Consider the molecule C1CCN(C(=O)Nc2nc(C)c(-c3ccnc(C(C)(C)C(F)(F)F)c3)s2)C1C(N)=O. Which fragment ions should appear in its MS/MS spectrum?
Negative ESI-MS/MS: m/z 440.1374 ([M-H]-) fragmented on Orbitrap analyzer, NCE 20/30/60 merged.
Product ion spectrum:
mz  Int.  label
65.0141  6  C3HN2-
113.0716  36  C5H9N2O-
139.0508  20  C6H7N2O2-
234.0560  6
259.0512  30
273.0668  6
300.0776  100
440.1355  52  C19H21F3N5O2S-
